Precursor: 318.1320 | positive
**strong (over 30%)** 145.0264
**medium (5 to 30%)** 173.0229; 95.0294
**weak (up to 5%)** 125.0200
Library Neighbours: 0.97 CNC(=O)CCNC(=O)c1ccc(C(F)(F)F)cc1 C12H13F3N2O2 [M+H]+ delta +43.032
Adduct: [M+H]+
Candidate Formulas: C15H18F3NO3 (+2.7 ppm), C9H20FN3O8 (+4.0 ppm), C11H25Cl2N3O3 (-8.1 ppm); 46 CHNOPSFCl formulas within 10 ppm
Formula: C15H18F3NO3
Fragments: 145.0264 C7H4F3+
Groups: ester, amide, benzene ring, trifluoromethyl
Smiles: C(F)(F)(F)c1ccc(C(=O)N(CC(=O)OCC)C(C)C)cc1
Instrument: Bruker timsTOF Pro 2
Collision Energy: 60 eV
Ccs: 170.0
